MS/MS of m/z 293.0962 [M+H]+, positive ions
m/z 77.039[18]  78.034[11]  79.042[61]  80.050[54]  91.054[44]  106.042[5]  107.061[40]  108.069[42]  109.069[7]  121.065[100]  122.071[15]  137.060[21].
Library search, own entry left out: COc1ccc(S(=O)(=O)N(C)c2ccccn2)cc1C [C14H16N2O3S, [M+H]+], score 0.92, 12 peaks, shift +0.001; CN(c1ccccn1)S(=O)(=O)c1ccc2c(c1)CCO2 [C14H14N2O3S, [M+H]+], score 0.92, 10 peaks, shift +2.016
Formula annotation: C14H16N2O3S
Give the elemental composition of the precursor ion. C14H17N2O3S+
Characteristic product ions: 77.039 = phenyl
Structure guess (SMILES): COc1ccc(S(=O)(=O)N(C)c2ccccn2)c(C)c1
Instrument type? Bruker timsTOF Pro 2
Collision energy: 40 eV
Collision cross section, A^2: 161.2
